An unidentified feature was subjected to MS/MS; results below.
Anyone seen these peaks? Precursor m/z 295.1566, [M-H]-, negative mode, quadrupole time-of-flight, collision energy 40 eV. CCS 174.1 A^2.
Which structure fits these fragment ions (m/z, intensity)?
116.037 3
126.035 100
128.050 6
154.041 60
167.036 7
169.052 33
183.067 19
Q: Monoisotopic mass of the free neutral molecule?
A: 296.1637
Q: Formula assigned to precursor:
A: C17H19N4O-
Q: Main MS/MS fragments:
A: 183.067 C10H7N4-; 169.052 C9H5N4-; 167.036 C9H3N4-; 154.041 C9H4N3-
Q: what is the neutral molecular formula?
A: C17H20N4O
Q: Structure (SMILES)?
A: N#Cc1nnc2ccccc2c1NCC1(O)CCCCCC1
